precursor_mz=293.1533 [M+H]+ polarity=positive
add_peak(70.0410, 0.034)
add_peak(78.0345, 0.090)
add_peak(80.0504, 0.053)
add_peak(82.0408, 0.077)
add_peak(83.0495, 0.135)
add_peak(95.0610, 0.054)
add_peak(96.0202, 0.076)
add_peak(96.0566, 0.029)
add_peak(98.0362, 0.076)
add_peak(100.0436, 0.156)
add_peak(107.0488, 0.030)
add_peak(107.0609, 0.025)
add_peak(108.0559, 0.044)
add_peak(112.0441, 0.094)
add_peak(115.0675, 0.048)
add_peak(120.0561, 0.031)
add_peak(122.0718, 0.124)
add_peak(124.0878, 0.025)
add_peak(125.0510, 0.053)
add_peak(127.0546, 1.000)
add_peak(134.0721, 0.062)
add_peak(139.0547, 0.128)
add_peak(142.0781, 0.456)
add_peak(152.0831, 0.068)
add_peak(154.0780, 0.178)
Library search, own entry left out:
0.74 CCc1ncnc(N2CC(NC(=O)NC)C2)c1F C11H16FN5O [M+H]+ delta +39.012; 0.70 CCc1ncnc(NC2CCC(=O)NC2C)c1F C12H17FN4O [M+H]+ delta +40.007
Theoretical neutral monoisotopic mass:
292.1448
What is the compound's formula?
C13H17FN6O
What's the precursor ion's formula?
C13H18FN6O+
Identify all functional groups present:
pyrimidine; aryl fluoride
Which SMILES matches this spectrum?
CCc1ncnc(NCC2CCOC2c2ncn[nH]2)c1F
Instrument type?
Bruker timsTOF Pro 2
CE:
60 eV
Collision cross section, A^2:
167.4
